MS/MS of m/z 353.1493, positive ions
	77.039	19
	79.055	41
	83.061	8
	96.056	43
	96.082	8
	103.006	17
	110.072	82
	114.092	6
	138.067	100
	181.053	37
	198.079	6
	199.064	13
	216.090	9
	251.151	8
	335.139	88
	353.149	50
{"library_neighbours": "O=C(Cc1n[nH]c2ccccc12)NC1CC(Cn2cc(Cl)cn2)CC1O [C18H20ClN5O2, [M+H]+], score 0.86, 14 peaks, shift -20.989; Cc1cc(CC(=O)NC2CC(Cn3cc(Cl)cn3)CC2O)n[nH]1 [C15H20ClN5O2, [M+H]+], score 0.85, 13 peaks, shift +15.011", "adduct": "[M+H]+", "candidate_formulas": "C15H21ClN6O2 (+1.6 ppm), C15H29ClN2OS2 (+3.0 ppm), C15H26ClFN2O2S (+9.3 ppm); 76 CHNOPSFCl formulas within 10 ppm", "formula": "C15H21ClN6O2", "fragments": "335.139 C15H20ClN6O+; 181.053 C9H10ClN2+; 138.067 C6H8N3O+; 110.072 C5H8N3+; 103.006 C3H4ClN2+; 96.056 C4H6N3+; 79.055 C6H7+; 77.039 C6H5+", "groups": "amide, alcohol, pyrazole, aryl chloride", "smiles": "Cn1ncc(CCC(=O)NC2CC(Cn3cc(Cl)cn3)CC2O)n1", "instrument": "Bruker timsTOF Pro 2", "collision_energy": "stepped 20/40/60 eV", "ccs": "183.2"}
